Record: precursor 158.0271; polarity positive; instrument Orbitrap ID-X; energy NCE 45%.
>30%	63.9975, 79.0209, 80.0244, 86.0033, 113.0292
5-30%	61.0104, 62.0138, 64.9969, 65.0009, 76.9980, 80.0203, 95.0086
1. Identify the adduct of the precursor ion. [M+H]+
2. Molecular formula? C6H7NO2S
3. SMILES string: c1(CC(=O)O)cnc(C)s1
